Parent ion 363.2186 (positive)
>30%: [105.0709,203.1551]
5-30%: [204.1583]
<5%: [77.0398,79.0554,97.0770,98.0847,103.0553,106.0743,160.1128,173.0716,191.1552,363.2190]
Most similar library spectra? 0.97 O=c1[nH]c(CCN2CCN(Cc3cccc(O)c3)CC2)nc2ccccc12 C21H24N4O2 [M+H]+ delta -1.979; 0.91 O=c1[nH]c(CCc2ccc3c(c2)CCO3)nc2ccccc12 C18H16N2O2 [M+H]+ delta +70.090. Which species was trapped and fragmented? [M+H]+. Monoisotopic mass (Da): 362.2107. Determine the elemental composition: C22H26N4O. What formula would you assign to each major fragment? 203.1551 C13H19N2+, 191.1552 C12H19N2+, 105.0709 C8H9+. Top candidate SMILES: c1cccc2nc(CCN3CCN(Cc4ccccc4C)CC3)[nH]c(=O)c12. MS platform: Bruker timsTOF Pro 2. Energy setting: 20/40/60 eV combined. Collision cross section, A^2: 195.2.
